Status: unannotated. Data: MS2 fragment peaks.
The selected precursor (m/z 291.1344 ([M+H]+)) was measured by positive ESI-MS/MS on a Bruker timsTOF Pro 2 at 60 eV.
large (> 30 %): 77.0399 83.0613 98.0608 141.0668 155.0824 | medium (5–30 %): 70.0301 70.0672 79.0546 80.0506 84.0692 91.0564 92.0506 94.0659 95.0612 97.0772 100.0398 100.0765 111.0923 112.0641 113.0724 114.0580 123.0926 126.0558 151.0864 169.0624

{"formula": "C15H18N2O4", "smiles": "O=C1OCCC1N1CCN(C(=O)Oc2ccccc2)CC1"}
